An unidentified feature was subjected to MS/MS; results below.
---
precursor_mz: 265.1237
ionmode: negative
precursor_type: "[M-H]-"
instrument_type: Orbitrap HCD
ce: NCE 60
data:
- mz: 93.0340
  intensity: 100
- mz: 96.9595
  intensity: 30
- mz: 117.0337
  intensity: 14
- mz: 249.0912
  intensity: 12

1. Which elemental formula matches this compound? C18H18O2
2. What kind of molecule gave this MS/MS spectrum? Phenylpropanoids and polyketides > Stilbenes
3. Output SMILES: CC=C(C(=CC)c1ccc(O)cc1)c1ccc(O)cc1
4. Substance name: dienestrol
